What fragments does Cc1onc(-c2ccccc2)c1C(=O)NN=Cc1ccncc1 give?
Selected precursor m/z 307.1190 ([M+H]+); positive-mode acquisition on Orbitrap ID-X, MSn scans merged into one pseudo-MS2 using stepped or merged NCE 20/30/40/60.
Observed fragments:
51.0229	37
65.0385	3
77.0384	6	C6H5+
78.0337	16	C5H4N+
92.0493	4
95.0490	9
105.0445	100	C6H5N2+
116.0492	3	C8H6N+
120.0441	3
144.0441	24	C9H6NO+
148.0501	2	C7H6N3O+
307.1189	42	C17H15N4O2+
